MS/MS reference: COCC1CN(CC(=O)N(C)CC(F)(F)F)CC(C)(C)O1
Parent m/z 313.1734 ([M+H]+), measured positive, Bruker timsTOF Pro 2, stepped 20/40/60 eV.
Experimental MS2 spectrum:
SMALL, ≤ 5 %: [114.0533 [C3H7F3N+]]
MEDIUM, 5–30 %: [241.1164 [C9H16F3N2O2+], 209.0906 [C8H12F3N2O+], 183.0748 [C6H10F3N2O+], 172.1341 [C9H18NO2+], 98.0972 [C6H12N+], 84.0817 [C5H10N+]]
LARGE, > 30 %: [313.1739 [C13H24F3N2O3+], 126.0534 [C4H7F3N+]]
Collision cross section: 170.1
